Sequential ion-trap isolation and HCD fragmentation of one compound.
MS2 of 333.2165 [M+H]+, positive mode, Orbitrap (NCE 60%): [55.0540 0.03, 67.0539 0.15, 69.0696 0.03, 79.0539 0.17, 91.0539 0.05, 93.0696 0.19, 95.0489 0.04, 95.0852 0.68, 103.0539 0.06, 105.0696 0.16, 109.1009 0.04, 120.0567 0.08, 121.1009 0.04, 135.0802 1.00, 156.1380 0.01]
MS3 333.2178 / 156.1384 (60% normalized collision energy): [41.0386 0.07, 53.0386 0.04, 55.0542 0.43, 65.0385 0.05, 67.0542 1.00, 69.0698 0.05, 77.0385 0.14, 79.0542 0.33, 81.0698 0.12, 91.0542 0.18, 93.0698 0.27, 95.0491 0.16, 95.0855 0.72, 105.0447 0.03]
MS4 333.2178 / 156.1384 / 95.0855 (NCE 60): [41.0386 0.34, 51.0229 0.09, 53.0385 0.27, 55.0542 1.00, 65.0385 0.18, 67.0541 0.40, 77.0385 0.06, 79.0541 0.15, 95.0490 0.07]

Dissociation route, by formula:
C19H29N2O3+, minus C10H11NO2 gives C9H18NO+, minus C2H7NO gives C7H11+
Neutral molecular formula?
C19H28N2O3
SMILES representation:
COc1cc(CNC(=O)NC2CCCC23CCOCC3)ccc1C
